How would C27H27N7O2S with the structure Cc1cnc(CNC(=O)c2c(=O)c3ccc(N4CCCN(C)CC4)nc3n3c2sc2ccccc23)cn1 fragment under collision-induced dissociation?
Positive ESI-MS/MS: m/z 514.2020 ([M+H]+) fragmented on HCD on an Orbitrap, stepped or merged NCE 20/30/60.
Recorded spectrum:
- S (over 30%): 72.080,391.124,409.135,514.203
- M (5 to 30%): 324.044
